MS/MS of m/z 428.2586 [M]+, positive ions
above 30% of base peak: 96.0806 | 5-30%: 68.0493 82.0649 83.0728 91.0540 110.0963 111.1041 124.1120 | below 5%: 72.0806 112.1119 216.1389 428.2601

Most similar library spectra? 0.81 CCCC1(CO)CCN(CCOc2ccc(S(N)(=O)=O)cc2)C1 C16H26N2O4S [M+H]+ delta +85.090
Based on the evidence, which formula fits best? C29H34NO2+
Indicative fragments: 91.0540 = benzyl/tropylium
What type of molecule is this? Benzene and substituted derivatives / Diphenylmethanes
Molecule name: Umeclidinium
SMILES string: c1ccccc1C(O)(c1ccccc1)C12CC[N+](CCOCc3ccccc3)(CC1)CC2
Instrument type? Orbitrap ID-X
Energy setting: NCE 60
